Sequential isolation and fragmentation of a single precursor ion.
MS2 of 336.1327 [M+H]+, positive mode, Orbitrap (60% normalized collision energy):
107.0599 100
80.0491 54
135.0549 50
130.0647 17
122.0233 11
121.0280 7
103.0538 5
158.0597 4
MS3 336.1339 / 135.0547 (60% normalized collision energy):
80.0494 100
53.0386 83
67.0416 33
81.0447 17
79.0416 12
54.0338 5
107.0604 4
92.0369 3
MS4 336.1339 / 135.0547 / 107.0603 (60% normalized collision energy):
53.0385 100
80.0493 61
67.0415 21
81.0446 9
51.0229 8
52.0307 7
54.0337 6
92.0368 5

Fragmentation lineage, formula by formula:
C19H18N3O3+, minus C12H11NO2 gives C7H7N2O+, minus CO gives C6H7N2+
Elemental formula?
C19H17N3O3
So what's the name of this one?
3,5-di(2-furyl)-N-(4-methylphenyl)-4,5-dihydro-1H-pyrazole-1-carboxamide
Structural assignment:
Cc1ccc(NC(=O)N2N=C(c3ccco3)CC2c2ccco2)cc1
